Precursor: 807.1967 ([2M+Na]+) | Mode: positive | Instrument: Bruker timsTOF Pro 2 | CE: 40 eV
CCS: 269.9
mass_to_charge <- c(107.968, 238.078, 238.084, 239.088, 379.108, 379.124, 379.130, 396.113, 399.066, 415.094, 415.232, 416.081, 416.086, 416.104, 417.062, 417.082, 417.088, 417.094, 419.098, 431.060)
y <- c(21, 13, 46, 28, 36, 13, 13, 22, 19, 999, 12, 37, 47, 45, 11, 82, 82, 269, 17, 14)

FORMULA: C21H17ClN4O2
